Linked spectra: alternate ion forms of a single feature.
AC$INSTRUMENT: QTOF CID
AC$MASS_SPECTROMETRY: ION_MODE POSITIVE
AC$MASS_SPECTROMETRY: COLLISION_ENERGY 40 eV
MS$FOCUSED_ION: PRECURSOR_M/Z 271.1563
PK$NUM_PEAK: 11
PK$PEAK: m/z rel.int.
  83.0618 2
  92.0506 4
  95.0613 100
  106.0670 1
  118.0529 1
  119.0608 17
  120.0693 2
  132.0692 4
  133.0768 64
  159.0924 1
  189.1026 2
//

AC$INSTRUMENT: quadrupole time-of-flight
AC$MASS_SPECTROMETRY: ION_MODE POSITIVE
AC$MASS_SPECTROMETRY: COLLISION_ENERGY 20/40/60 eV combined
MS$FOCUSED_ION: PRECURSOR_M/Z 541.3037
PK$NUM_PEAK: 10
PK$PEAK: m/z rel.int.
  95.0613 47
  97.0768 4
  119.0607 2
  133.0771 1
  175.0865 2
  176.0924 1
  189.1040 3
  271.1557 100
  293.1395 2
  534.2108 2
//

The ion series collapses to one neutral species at 270.1490 from 271.1563 as [M+H]+; 270.1482 from 541.3037 as [2M+H]+.
Neutral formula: C15H18N4O
For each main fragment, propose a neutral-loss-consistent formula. from the [M+H]+ precursor, 133.0768 C8H9N2+; 132.0692 C8H8N2+; 119.0608 C7H7N2+; 95.0613 C5H7N2+; 92.0506 C6H6N+
Deduced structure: CC1CN(Cc2ccnn2C)c2ccccc2NC1=O
Library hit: 3-methyl-5-[(1-methyl-1H-pyrazol-5-yl)methyl]-2,3,4,5-tetrahydro-1H-1,5-benzodiazepin-2-one
